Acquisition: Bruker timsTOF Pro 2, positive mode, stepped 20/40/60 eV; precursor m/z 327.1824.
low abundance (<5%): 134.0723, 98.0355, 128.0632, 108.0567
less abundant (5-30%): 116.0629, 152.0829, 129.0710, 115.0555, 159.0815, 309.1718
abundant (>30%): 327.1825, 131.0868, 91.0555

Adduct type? [M+H]+
What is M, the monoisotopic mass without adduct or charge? 326.1743
Formula, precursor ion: C18H23N4O2+
What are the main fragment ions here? 131.0868 C10H11+; 116.0629 C9H8+; 91.0555 C7H7+
Can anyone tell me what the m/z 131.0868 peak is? C10H11+
m/z 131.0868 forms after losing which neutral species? C8H12N4O2
Best-fit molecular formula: C18H22N4O2
Unsaturation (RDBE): 10
Substructures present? amide, benzene ring
Give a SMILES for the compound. c1ccc(C2(C(=O)NCC3CCC(c4ncn[nH]4)O3)CC2)c(C)c1
Which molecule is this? 1-(2-methylphenyl)-N-{[(2R,5S)-5-(1H-1,2,4-triazol-5-yl)oxolan-2-yl]methyl}cyclopropane-1-carboxamide
